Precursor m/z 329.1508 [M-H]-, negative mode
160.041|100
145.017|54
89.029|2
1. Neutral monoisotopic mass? 330.1580
2. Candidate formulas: C18H22N2O4 (+0.4 ppm), C19H23FN2S (+4.5 ppm), C8H24Cl2N10 (+5.5 ppm), C9H27N6O3PS (-6.7 ppm), C8H21ClF2N10 (-8.0 ppm); 49 CHNOPSFCl formulas within 10 ppm
3. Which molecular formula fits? C18H22N2O4
4. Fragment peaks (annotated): 160.041 C9H6NO2-; 145.017 C8H3NO2-
5. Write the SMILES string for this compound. CCC(NC(=O)c1ccc2c(c1)C(=O)N(C)C2=O)C1CCOCC1
6. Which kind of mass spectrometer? Bruker timsTOF Pro 2
7. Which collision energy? 60 eV
8. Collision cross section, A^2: 185.1
